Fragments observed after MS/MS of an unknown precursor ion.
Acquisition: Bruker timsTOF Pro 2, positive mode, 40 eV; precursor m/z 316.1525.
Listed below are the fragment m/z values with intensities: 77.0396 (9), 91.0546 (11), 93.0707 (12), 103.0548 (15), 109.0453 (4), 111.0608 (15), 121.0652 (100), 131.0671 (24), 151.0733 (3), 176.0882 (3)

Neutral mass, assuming [M+H]+: 316.1525 - 1.0073 = 315.1452 Da.
Filtering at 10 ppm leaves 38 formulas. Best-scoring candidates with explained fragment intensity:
C11H18FN7O3 -0.9 ppm, 100%
C16H20F3NO2 +1.9 ppm, 100%
C16H23F2NOS -5.1 ppm, 98%
C19H19F2NO +5.6 ppm, 98%
Tie-break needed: C16H20F3NO2 = C11H18FN7O3 on fragment coverage. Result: C16H20F3NO2 (+1.9 ppm, RDBE 6).
Candidate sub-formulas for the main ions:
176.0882 C8H12F2NO+, loss of C8H9FO
131.0671 C7H9F2+, loss of C9H12FNO2
121.0652 C8H9O+, loss of C8H12F3NO
111.0608 C7H8F+, loss of C9H13F2NO2
109.0453 C7H6F+, loss of C9H15F2NO2
103.0548 C8H7+, loss of C8H14F3NO2
91.0546 C7H7+, loss of C9H14F3NO2; benzyl/tropylium
Proposed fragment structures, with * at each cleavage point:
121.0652 *CCc1ccc(O)cc1
103.0548 *CCc1ccc(*)cc1
91.0546 *Cc1ccc(*)cc1
The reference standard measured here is N-[2-(4-hydroxyphenyl)ethyl]-2-(trifluoromethyl)cyclohexane-1-carboxamide, C16H20F3NO2, O=C(NCCc1ccc(O)cc1)C1CCCCC1C(F)(F)F.
